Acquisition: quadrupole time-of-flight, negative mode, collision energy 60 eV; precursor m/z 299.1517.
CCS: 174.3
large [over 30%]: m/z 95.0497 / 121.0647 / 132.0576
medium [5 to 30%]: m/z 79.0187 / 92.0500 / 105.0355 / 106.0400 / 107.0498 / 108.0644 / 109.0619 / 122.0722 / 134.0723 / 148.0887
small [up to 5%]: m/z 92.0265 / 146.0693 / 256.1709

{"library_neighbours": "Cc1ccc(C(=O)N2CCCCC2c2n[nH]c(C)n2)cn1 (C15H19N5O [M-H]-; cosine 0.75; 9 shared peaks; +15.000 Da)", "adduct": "[M-H]-", "formula": "C16H20N4O2", "fragments": "148.0887 C8H10N3-, 134.0723 C7H8N3-, 132.0576 C7H6N3-, 107.0498 C7H7O-, 106.0400 C5H4N3-, 95.0497 C6H7O-, 92.0500 C6H6N-, 79.0187 C5H3O-", "smiles": "Cc1nc(C2CCCCN2C(=O)c2ccoc2C2CC2)n[nH]1"}
